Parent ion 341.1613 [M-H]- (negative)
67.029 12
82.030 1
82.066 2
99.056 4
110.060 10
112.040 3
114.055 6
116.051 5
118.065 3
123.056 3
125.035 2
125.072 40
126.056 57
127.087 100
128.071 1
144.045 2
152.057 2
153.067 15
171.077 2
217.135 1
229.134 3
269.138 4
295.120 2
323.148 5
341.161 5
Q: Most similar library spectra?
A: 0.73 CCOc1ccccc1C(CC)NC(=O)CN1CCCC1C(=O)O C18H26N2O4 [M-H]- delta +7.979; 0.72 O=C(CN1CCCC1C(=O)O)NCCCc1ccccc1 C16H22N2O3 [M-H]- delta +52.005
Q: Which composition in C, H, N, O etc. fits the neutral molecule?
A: C18H22N4O3
Q: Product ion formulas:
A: 153.067 C7H9N2O2-, 127.087 C6H11N2O-, 126.056 C6H8NO2-, 125.072 C6H9N2O-, 116.051 C8H6N-, 114.055 C5H8NO2-, 110.060 C6H8NO-, 67.029 C3H3N2-
Q: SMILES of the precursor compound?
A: O=C(CN1CCCC1C(=O)O)NCc1ccccc1Cn1cccn1
Q: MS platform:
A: Bruker timsTOF Pro 2
Q: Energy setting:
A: 40 eV
Q: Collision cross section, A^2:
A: 191.2
